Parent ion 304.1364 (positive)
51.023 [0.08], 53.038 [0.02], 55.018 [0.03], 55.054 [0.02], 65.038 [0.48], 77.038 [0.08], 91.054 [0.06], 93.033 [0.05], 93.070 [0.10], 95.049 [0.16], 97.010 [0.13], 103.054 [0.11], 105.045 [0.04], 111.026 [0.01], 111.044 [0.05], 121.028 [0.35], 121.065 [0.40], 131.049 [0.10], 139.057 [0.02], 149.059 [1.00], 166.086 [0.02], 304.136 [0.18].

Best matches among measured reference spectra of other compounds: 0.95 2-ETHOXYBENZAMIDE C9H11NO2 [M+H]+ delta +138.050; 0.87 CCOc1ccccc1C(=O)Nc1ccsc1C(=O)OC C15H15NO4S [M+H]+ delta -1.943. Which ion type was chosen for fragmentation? [M+H]+. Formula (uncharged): C17H21NO2S. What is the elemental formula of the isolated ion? C17H22NO2S+. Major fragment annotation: 149.059 C9H9O2+, 121.065 C8H9O+, 65.038 C5H5+. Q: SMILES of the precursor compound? CCOc1ccccc1C(=O)NCC(C)(C)c1ccsc1. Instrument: Orbitrap ID-X, MSn scans merged into one pseudo-MS2. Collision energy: merged NCE 20/30/40/60.
